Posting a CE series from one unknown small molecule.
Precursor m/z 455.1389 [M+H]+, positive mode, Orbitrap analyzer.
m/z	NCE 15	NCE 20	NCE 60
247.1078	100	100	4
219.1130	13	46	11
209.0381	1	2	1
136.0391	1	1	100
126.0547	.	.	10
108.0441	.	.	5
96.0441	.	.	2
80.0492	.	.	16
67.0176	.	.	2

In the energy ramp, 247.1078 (C13H15N2O3+) starts as the base peak and 136.0391 (C7H6NO2+) ends as it.
FRAGMENTS: 247.1078 C13H15N2O3+, 219.1130 C12H15N2O2+, 136.0391 C7H6NO2+, 80.0492 C5H6N+
FORMULA: C22H22N4O5S
SMILES: Cn1ccc(C(=O)N2CCCCC2C(=O)Nc2nc3cc4c(cc3s2)OCCO4)cc1=O
